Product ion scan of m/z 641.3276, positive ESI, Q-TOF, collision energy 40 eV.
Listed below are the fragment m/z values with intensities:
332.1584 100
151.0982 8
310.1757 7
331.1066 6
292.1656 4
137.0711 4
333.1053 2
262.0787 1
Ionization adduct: [2M+Na]+. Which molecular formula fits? C15H23N3O4. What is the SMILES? CC(C)n1ccc(C(=O)NCC2(CC(=O)O)CCOCC2)n1.
